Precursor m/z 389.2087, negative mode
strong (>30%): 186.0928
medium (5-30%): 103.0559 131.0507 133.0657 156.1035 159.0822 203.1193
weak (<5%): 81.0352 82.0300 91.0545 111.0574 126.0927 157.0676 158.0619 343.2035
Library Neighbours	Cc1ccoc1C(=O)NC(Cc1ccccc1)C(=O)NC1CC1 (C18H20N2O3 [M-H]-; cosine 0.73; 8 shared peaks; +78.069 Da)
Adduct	[M+HCOO]-
Neutral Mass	344.2100
Formula	C20H28N2O3
Fragments	186.0928 C12H12NO-, 159.0822 C11H11O-, 156.1035 C8H14NO2-
Smiles	O=C(CCC1CCCCO1)NC(Cc1ccccc1)C(=O)NC1CC1
Instrument	Bruker timsTOF Pro 2
Collision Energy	40 eV
Ccs	195.7
